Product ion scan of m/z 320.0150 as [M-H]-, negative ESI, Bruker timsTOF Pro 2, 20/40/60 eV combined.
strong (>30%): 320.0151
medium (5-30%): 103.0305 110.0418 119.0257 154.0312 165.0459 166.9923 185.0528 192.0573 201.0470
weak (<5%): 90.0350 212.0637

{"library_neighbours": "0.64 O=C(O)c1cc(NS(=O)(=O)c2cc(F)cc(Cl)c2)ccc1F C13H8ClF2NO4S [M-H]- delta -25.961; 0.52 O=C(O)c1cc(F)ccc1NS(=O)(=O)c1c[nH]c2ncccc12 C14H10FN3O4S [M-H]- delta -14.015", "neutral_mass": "321.0220", "candidate_formulas": "C13H8FN3O4S (+1.0 ppm), C9H13ClN5O2PS (+2.1 ppm), C15H9ClFNO4 (+5.8 ppm), C13H11N3O3S2 (-5.9 ppm), C13H9ClFN5S (-8.9 ppm); 84 CHNOPSFCl formulas within 10 ppm", "formula": "C13H8FN3O4S", "precursor_ion": "C13H7FN3O4S-", "rdbe": "11", "smiles": "N#Cc1cncc(S(=O)(=O)Nc2cc(C(=O)O)ccc2F)c1", "name": "3-(5-cyanopyridine-3-sulfonamido)-4-fluorobenzoic acid"}
